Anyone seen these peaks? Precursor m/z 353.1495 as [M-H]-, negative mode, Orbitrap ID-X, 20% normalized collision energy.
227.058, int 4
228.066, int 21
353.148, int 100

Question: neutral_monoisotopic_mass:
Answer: 354.1580
Question: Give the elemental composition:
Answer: C20H22N2O4
Question: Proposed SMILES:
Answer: NC(=O)c1cccc(-c2cc(OC(=O)NC3CCCCC3)ccc2O)c1
